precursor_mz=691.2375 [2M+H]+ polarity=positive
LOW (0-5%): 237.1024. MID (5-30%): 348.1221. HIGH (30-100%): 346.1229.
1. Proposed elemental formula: C17H19N3O3S
2. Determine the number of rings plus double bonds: 10
3. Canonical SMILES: Cc1ccc(C(=O)N2CCc3ccc(S(=O)(=O)N(C)C)cc32)cn1
4. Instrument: Bruker timsTOF Pro 2
5. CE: 40 eV
6. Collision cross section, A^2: 244.9
